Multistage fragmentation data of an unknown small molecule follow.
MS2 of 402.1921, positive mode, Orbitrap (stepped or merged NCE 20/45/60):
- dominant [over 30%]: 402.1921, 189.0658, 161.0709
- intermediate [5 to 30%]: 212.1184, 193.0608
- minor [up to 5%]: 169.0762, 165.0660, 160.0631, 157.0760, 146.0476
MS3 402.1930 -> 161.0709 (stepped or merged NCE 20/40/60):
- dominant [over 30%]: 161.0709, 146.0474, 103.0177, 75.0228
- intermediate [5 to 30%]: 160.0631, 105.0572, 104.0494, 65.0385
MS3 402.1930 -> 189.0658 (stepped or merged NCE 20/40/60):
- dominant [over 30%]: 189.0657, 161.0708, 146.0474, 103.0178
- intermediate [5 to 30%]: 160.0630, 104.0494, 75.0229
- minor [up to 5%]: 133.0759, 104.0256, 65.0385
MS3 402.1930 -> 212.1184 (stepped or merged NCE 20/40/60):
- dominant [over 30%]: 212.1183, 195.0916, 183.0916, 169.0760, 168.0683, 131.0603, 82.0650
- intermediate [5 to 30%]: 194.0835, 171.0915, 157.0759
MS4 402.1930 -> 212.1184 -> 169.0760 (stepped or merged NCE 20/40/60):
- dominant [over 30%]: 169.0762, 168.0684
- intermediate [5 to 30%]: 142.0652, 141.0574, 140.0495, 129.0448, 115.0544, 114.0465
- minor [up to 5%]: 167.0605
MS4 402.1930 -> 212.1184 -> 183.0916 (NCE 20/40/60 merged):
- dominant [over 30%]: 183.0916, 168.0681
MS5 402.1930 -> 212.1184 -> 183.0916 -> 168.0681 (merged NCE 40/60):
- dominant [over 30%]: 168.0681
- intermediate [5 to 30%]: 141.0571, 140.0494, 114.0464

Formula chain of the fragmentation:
C23H24N5O2+ -(C14H15N3O)-> C9H9N2O+
C23H24N5O2+ -(C13H15N3)-> C10H9N2O2+
C23H24N5O2+ -(C10H10N2O2)-> C13H14N3+ -(C2H5N)-> C11H9N2+
C23H24N5O2+ -(C10H10N2O2)-> C13H14N3+ -(CH3N)-> C12H11N2+ -(CH3)-> C11H8N2+
Adduct: [M+H]+
What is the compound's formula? C23H23N5O2
Molecular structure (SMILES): c1cc2c(=O)n(C)n(C)c2cc1C(=O)N1CCC(c2ccc3cccnc3n2)CC1
What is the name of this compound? 1,2-dimethyl-6-[4-(1,8-naphthyridin-2-yl)piperidine-1-carbonyl]-2,3-dihydro-1H-indazol-3-one
